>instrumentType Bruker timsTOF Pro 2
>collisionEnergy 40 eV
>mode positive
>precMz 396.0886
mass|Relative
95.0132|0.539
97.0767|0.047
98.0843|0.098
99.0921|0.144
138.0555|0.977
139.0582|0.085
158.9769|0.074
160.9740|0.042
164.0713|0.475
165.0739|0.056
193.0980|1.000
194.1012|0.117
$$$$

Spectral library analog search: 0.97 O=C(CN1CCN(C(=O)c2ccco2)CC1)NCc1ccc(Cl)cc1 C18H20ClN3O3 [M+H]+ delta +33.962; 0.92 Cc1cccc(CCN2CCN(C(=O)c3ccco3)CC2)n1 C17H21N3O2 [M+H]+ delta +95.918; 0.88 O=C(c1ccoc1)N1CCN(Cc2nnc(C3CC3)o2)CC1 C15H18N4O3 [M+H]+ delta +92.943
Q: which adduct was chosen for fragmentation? [M+H]+
Exact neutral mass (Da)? 395.0803
Formula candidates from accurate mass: C18H19Cl2N3O3 (+2.5 ppm), C24H14ClN3O (-3.1 ppm), C19H11F2N5O3 (-4.2 ppm), C13H17Cl2F2N7O (-6.7 ppm); 174 CHNOPSFCl formulas within 10 ppm
Molecular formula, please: C18H19Cl2N3O3
Label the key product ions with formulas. 193.0980 C10H13N2O2+; 164.0713 C9H10NO2+; 138.0555 C7H8NO2+; 99.0921 C5H11N2+; 95.0132 C5H3O2+
Product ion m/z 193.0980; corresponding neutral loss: C8H7Cl2NO
Structure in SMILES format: O=C(CN1CCN(C(=O)c2ccco2)CC1)NCc1ccc(Cl)cc1Cl
Compound: N-[(2,4-dichlorophenyl)methyl]-2-[4-(furan-2-carbonyl)piperazin-1-yl]acetamide
